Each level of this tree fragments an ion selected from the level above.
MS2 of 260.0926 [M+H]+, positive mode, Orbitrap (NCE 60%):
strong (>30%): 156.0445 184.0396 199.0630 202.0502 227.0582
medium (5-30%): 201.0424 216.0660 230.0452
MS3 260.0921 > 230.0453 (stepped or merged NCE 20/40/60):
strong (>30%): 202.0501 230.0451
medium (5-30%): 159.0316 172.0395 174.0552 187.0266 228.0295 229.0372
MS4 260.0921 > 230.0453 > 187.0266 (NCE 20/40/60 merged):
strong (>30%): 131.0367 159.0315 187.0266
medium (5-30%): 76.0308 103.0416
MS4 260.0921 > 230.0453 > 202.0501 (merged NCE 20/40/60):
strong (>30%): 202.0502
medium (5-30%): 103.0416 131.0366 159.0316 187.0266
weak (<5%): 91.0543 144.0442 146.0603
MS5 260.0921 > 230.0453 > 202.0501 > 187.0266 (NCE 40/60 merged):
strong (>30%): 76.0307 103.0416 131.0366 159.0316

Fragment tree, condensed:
C14H14NO4+ -(C2H6)-> C12H8NO4+ -(C2H3O)-> C10H5NO3+
C14H14NO4+ -(C2H6)-> C12H8NO4+ -(CO)-> C11H8NO3+ -(CH3)-> C10H5NO3+
{"formula": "C14H13NO4", "class": "Organoheterocyclic compounds > Quinolines and derivatives > Furanoquinolines", "smiles": "COc1ccc2c(OC)c3ccoc3nc2c1OC", "name": "Skimmianine", "reported_from": "Ruta graveolens, Haplophyllum acutifolium and others"}
